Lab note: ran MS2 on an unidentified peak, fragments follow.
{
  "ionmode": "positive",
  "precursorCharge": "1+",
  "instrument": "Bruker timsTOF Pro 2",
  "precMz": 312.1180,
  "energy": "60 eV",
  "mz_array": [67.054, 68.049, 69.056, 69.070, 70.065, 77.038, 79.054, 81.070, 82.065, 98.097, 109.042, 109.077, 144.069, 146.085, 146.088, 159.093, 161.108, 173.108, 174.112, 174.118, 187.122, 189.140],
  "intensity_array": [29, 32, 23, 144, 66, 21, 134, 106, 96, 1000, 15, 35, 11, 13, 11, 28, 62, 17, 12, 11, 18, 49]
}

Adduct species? [M+H]+
Give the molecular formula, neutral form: C14H18FN3O2S
Propose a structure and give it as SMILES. c1(F)cc(C#N)cc(S(=O)(=O)N(C)C2CCCNCC2)c1
